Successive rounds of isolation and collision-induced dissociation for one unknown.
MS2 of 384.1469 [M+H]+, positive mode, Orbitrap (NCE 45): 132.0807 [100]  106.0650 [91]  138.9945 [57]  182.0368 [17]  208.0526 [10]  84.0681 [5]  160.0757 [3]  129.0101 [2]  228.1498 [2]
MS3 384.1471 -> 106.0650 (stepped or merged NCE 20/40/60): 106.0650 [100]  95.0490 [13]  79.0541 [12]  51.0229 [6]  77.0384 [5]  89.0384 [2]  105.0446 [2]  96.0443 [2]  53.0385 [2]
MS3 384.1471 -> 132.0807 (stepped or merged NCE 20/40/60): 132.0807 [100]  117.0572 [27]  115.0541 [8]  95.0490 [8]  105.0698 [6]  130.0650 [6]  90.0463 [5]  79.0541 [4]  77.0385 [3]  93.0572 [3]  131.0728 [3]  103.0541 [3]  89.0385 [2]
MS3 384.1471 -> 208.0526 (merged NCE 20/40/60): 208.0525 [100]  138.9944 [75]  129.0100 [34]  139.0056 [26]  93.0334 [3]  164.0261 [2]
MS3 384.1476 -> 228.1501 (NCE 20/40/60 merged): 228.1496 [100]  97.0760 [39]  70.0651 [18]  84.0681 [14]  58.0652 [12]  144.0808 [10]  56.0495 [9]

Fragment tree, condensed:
C21H23ClN3O2+ -(C14H15ClN2O2)-> C7H8N+
C21H23ClN3O2+ -(C12H13ClN2O2)-> C9H10N+
C21H23ClN3O2+ -(C10H12N2O)-> C11H11ClNO+
C21H23ClN3O2+ -(C7H5ClO2)-> C14H18N3+
1. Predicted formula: C21H22ClN3O2
2. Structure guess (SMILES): O=C1Nc2ccccc2CCC1N1CCN(C(=O)c2cccc(Cl)c2)CC1
3. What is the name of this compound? 3-[4-(3-chlorobenzoyl)piperazin-1-yl]-2,3,4,5-tetrahydro-1H-1-benzazepin-2-one
